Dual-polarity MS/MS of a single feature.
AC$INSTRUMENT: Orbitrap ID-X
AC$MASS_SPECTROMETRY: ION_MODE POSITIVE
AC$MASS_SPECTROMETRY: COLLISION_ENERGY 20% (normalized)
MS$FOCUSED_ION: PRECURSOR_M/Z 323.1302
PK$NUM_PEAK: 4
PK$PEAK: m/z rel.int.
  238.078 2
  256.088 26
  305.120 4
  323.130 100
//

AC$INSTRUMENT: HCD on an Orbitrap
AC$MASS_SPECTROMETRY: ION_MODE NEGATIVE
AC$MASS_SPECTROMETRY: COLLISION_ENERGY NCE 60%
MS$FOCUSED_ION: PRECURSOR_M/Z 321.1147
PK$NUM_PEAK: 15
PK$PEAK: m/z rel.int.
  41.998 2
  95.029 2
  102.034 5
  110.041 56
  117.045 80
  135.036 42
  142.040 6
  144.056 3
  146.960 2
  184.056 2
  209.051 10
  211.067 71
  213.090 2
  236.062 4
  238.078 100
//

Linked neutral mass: 322.1229 from 323.1302 as [M+H]+, 322.1220 from 321.1147 as [M-H]-
1. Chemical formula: C18H15FN4O
2. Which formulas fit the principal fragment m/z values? from the [M-H]- precursor, 238.078 C14H9FN3-, 236.062 C14H7FN3-, 142.040 C8H4N3-, 110.041 C6H5FN-
3. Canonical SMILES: O=C(NC1CC1)c1nc(Nc2ccc(F)cc2)c2ccccc2n1
